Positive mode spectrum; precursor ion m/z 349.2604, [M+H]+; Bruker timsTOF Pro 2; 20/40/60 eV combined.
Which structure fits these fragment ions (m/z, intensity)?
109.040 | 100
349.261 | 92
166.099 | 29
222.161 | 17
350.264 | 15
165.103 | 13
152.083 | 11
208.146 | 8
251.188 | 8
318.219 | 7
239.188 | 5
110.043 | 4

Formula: C19H32N4O2
Smiles: Cc1c(C(=O)N2CCN(C)C3(CCOCC3)CC2)cnn1C(C)(C)C
